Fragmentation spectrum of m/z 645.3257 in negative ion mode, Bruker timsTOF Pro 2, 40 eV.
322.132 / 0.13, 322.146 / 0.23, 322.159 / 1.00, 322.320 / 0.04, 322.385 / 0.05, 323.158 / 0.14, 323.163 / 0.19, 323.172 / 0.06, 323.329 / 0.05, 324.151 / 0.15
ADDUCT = [2M-H]-
FORMULA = C16H25N3O2S
FRAGMENTS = 322.159 C16H24N3O2S-
